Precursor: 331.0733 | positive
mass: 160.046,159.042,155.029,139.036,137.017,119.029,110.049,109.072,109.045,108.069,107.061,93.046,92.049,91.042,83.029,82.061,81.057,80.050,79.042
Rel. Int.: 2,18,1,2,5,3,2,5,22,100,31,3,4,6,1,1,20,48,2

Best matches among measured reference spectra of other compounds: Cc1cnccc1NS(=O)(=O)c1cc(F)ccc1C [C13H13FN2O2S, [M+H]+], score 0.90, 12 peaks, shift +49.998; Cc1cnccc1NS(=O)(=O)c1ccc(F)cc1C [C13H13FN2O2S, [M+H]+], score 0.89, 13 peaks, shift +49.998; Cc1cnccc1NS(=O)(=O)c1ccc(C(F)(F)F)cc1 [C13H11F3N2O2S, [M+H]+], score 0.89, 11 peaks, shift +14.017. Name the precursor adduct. [M+H]+. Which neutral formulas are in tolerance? C17H15O5P (+0.9 ppm), C14H13F3N2O2S (+3.2 ppm), C8H15F5N2O4S (-3.8 ppm), C11H17ClF6S (+5.0 ppm); 99 CHNOPSFCl formulas within 10 ppm. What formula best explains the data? C14H13F3N2O2S. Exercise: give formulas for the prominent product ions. 108.069 C6H8N2+, 107.061 C6H7N2+, 80.050 C5H6N+. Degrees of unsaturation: 8. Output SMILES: Cc1ncccc1NS(=O)(=O)Cc1ccccc1C(F)(F)F. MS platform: Bruker timsTOF Pro 2. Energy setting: 60 eV. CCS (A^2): 165.7.
